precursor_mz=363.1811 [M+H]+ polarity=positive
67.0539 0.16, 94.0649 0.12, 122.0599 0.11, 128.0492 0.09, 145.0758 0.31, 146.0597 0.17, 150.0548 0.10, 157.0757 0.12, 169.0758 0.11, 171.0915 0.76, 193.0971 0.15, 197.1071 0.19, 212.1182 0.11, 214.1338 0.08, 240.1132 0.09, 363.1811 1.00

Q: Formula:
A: C21H22N4O2
Q: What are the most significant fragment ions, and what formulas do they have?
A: 197.1071 C13H13N2+; 193.0971 C10H13N2O2+; 171.0915 C11H11N2+; 157.0757 C10H9N2+; 145.0758 C9H9N2+
Q: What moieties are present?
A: amide; benzene ring; pyridine; piperazine
Q: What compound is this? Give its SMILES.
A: O=C(c1onc2c1CCCC2)N1CCN(c2ccc3ccccc3n2)CC1
Q: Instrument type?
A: Orbitrap ID-X
Q: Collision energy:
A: NCE 20/45/60 merged
